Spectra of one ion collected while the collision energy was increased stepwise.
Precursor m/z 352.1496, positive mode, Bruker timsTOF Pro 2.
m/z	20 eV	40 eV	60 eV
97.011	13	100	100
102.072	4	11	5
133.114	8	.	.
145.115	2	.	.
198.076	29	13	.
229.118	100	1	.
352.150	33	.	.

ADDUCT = [M+H]+
FORMULA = C17H22FN3O2S
SMILES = CN(CC1CC(F)CN1Cc1cccs1)C(=O)NCc1ccoc1
